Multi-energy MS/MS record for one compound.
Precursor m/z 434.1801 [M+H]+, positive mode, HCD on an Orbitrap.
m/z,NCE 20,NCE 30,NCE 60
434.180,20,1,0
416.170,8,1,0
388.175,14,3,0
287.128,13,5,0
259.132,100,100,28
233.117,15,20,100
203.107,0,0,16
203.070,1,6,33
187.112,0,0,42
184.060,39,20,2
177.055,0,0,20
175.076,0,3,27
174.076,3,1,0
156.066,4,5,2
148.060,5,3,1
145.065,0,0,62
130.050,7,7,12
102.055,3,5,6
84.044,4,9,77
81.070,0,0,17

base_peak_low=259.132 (C16H19O3+); base_peak_high=233.117 (C14H17O3+)
{"fragments": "388.175 C21H26NO6+; 287.128 C17H19O4+; 259.132 C16H19O3+; 233.117 C14H17O3+; 203.107 C13H15O2+; 203.070 C12H11O3+; 187.112 C13H15O+; 184.060 C8H10NO4+", "formula": "C22H27NO8", "class": "Organic acids and derivatives > Carboxylic acids and derivatives", "smiles": "CCCCc1cc(=O)oc2c(C)c(OC(C)C(=O)NC(CCC(=O)O)C(=O)O)ccc12", "name": "EiM07-16994"}
